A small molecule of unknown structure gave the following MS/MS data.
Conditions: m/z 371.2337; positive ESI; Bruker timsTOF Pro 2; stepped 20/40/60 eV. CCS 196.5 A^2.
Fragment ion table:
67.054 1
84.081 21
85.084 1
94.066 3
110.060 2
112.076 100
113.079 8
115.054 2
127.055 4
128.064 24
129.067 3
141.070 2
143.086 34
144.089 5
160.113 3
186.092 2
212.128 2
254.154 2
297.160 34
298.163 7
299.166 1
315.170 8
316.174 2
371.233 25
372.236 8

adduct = [M+H]+
formula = C22H30N2O3
smiles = CC(C)COC(=O)N1CCC(C(=O)N2CC3CCC2c2ccccc23)CC1
